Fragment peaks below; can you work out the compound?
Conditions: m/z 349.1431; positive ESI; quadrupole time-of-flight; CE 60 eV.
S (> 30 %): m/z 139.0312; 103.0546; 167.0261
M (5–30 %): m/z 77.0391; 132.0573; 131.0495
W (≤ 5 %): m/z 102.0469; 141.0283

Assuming [M+H]+, what neutral mass results? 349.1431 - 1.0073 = 348.1358 Da.
Elemental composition C17H21ClN4O2 (+1.5 ppm, RDBE 9), picked from 82 formulas within 10 ppm.
MS2 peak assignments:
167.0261 C9H8ClO+, loss of C8H14N4O
139.0312 C8H8Cl+, loss of C9H14N4O2
131.0495 C9H7O+, loss of C8H15ClN4O
103.0546 C8H7+, loss of C9H15ClN4O2
77.0391 C6H5+, loss of C11H17ClN4O2; phenyl
Portions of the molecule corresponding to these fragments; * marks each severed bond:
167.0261 *Cc1cc(Cl)cc2c1OCC2
131.0495 *Cc1cc(*)cc2c1OCC2
It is 1-[(5-chloro-2,3-dihydro-1-benzofuran-7-yl)methyl]-3-[(1H-1,2,3-triazol-1-yl)methyl]piperidin-3-ol, C17H21ClN4O2; SMILES string OC1(Cn2ccnn2)CCCN(Cc2cc(Cl)cc3c2OCC3)C1.
